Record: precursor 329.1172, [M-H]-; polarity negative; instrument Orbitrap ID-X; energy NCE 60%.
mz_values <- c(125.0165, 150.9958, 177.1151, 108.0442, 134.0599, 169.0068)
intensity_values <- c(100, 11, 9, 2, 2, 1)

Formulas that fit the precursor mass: C13H24ClFO6 (-0.2 ppm), C17H19ClN4O (-0.8 ppm), C9H23ClN6O3S (+1.2 ppm), C9H21Cl2FN8 (-1.7 ppm), C16H23ClO5 (+3.3 ppm); 31 CHNOPSFCl formulas within 5 ppm. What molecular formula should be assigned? C17H19ClN4O. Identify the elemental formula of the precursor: C17H18ClN4O-. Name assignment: 2-(4-CHLOROPHENYL)-N-[2-(PIPERIDIN-1-YL)PYRIMIDIN-5-YL]ACETAMIDE. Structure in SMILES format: O=C(Cc1ccc(Cl)cc1)Nc1cnc(N2CCCCC2)nc1.
